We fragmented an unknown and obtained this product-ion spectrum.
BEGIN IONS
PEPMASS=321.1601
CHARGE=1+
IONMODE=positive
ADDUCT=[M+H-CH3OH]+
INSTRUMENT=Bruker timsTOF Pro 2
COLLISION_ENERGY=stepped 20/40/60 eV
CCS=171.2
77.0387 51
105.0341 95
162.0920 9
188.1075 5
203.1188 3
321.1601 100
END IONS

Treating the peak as [M+H-CH3OH]+ leaves a neutral of 321.1601 + 31.0189 = 352.1790 Da.
At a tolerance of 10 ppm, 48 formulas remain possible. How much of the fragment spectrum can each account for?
C21H24N2O3 +1.0 ppm, 100%
C11H22F2N8O3 +2.1 ppm, 100%
C18H25FN2O4 -2.3 ppm, 100%
C16H25ClN6O +3.4 ppm, 100%
C15H25N6O2P +3.9 ppm, 100%
Rather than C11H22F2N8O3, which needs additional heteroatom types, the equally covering C21H24N2O3 is selected (+1.0 ppm, RDBE 11).
Diagnostic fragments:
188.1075 C12H14NO+, loss of C8H7NO
162.0920 C10H12NO+, loss of C10H9NO
105.0341 C7H5O+, loss of C13H16N2O; benzoyl
77.0387 C6H5+, loss of C14H16N2O2; phenyl
Parts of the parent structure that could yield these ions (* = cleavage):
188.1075 *CCCN(CC*)C(=O)c1ccccc1
105.0341 *C(=O)c1ccccc1
It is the C21H24N2O3 compound drawn as COC(C(=O)N1CCCN(C(=O)c2ccccc2)CC1)c1ccccc1.
